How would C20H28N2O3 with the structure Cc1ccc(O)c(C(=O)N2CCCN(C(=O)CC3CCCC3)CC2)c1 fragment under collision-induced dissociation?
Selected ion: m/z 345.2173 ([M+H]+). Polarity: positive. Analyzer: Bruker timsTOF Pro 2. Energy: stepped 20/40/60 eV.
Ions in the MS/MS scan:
345.219 <265> C20H29N2O3+; 235.145 <377> C13H19N2O2+; 211.181 <999> C12H23N2O+; 207.034 <29>; 179.039 <32>; 168.139 <67> C10H18NO+; 135.045 <714> C8H7O2+; 107.049 <111> C7H7O+; 101.108 <429> C5H13N2+; 83.086 <42> C6H11+; 79.055 <27> C6H7+; 77.039 <66> C6H5+
